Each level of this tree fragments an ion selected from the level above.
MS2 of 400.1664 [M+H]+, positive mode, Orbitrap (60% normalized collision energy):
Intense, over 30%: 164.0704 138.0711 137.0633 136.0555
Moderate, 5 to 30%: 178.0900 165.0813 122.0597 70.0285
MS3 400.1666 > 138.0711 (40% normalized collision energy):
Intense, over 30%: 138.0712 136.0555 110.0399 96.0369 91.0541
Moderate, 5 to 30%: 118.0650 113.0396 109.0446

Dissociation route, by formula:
C21H23FN3O4+ -(C13H14N2O4)-> C8H9FN+
1. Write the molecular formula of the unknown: C21H22FN3O4
2. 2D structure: CC1(C)Oc2ccc(NC(=O)C(=O)N3CCN(c4ccc(F)cc4)CC3)cc2O1
